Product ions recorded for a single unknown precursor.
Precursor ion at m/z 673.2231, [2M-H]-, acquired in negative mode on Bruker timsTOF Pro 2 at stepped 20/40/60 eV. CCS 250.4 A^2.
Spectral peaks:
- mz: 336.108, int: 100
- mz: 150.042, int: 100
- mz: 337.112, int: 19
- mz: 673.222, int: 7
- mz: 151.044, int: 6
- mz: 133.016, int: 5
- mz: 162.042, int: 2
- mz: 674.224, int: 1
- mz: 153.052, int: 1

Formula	C15H14F3N5O
Smiles	CC(CNc1nc(=O)c2cn[nH]c2[nH]1)c1ccc(C(F)(F)F)cc1
